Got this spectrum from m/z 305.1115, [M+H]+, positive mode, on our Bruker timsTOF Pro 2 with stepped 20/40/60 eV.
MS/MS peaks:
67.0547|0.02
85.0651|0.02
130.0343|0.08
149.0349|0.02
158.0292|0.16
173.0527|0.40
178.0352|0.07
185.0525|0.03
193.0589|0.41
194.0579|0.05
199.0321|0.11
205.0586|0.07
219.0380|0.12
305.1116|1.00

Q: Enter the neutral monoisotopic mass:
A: 304.1035
Q: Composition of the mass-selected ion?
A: C13H16F3N2O3+
Q: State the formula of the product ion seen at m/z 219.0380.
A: C8H6F3N2O2+
Q: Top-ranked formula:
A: C13H15F3N2O3
Q: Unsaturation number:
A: 6
Q: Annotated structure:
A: COc1cc(C(F)(F)F)ncc1NC(=O)C1CCCOC1
